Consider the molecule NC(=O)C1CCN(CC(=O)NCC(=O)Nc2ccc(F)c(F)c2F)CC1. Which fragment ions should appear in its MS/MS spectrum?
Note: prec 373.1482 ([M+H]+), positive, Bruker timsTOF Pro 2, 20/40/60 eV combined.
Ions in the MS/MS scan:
Tall (above 30% of base peak) at m/z 141.1033, 373.1486, 356.1214.
Medium (5-30%) at m/z 124.0764, 96.0814, 98.0607, 328.1271, 112.0765, 181.0980, 95.0735, 84.0810.
Short (below 5%) at m/z 198.1238.
CCS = 191.8
